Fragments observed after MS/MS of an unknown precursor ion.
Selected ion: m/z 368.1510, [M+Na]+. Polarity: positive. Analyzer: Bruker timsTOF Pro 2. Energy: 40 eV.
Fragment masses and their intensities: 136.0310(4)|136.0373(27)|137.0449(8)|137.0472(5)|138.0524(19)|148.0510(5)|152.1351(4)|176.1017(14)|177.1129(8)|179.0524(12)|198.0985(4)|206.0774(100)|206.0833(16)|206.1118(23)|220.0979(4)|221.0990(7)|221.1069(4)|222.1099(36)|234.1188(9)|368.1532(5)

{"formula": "C16H27NO5S", "groups": "carboxylic acid, amide, pyrrolidine", "smiles": "CC(C)C(C(=O)N1CCC(C(=O)O)C1)S(=O)(=O)C1CCCCC1"}
